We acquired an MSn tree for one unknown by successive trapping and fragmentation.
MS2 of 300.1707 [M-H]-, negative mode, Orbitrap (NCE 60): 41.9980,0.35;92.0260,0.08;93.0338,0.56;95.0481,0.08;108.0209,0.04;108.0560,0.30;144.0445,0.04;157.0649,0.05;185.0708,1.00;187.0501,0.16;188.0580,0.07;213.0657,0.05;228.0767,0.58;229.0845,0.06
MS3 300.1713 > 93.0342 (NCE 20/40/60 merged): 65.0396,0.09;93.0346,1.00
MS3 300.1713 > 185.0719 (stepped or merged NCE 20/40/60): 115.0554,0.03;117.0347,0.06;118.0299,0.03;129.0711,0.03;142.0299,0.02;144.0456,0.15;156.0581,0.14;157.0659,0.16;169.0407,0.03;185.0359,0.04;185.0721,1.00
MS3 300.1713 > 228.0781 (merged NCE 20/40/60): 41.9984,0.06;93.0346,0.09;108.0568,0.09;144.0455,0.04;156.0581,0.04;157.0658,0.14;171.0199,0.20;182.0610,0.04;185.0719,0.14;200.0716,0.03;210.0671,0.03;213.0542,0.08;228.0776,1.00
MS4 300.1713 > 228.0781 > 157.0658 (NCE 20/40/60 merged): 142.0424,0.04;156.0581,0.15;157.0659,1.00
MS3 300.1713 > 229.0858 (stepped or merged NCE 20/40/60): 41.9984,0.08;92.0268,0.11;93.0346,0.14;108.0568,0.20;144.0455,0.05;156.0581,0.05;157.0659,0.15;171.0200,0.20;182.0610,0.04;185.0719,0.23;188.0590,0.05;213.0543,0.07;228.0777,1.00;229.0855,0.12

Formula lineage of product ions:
C17H22N3O2- -(C11H17N3O)-> C6H5O-
C17H22N3O2- -(C6H13NO)-> C11H9N2O-
C17H22N3O2- -(C5H12)-> C12H10N3O2- -(CHN3O)-> C11H9O-
C17H22N3O2- -(C5H11)-> C12H11N3O2-
formula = C17H23N3O2
name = N-(1,3-dimethyl-1H-pyrazol-5-yl)-4-(pentyloxy)benzamide
smiles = CCCCCOc1ccc(C(=O)Nc2cc(C)nn2C)cc1
